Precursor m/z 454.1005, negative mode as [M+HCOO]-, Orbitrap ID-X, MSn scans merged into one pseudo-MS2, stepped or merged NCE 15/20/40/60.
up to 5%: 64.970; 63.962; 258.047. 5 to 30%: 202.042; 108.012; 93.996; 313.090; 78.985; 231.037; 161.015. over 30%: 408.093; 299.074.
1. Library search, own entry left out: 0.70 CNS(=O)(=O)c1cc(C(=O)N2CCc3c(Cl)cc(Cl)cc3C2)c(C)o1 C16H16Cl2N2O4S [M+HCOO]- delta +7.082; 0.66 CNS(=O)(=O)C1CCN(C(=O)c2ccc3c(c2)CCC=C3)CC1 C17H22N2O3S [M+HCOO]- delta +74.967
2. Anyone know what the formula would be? C17H17F2N5O3S
3. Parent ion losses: CH2O2 (formic acid from the adduct) to 408.093
4. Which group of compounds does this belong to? Benzene and substituted derivatives / Anilides
5. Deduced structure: c1(C2(C)CS(=O)(=O)N(C)C(N)=N2)cc(NC(=O)c2ccc(F)cn2)ccc1F
6. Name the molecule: Verubecestat
